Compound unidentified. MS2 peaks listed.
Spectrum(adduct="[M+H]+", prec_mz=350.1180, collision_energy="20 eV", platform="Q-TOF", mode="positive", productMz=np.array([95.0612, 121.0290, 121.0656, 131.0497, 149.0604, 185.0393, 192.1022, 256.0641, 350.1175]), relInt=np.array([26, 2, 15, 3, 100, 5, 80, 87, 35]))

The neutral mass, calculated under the [M+H]+ assumption, is 350.1180 - 1.0073 = 349.1107 Da.
Accurate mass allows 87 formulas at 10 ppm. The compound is C16H19N3O4S (+3.1 ppm, 9 rings plus double bonds).
Product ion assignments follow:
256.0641 C11H14NO4S+, loss of C5H6N2
192.1022 C11H14NO2+, loss of C5H6N2O2S
149.0604 C9H9O2+, loss of C7H11N3O2S
121.0656 C8H9O+, loss of C8H11N3O3S
95.0612 C5H7N2+, loss of C11H13NO4S
Matched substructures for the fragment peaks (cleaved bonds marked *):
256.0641 *S(=O)(=O)CCNC(=O)c1ccccc1OCC
192.1022 *CCNC(=O)c1ccccc1OCC
149.0604 *C(=O)c1ccccc1OCC
121.0656 *c1ccccc1OCC
Thus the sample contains 2-ethoxy-N-{2-[(pyridin-2-yl)sulfamoyl]ethyl}benzamide (C16H19N3O4S), drawn as CCOc1ccccc1C(=O)NCCS(=O)(=O)Nc1ccccn1.
